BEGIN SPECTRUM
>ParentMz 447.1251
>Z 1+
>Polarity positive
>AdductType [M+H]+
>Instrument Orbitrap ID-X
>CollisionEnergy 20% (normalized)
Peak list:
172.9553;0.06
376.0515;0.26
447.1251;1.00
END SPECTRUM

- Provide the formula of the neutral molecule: C21H23ClN4O3S
- What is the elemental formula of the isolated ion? C21H24ClN4O3S+
- Identify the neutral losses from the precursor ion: C4H9N (pyrrolidine) to 376.0515
- Proposed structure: c1(CNS(=O)(=O)c2cccc(Cl)c2)nn(CCN2CCCC2)c(=O)c2ccccc12
